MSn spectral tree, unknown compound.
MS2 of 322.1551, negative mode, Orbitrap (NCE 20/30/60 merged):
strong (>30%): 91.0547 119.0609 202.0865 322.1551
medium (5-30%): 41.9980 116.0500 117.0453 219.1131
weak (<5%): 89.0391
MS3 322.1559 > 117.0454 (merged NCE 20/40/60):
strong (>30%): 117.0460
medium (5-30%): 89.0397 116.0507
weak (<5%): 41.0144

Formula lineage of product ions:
C19H20N3O2- -(C12H15NO2)-> C7H5N2-
ADDUCT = [M-H]-
FORMULA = C19H21N3O2
SMILES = c1ccccc1C(=O)NC(C(=O)NN=Cc1ccccc1)C(C)C
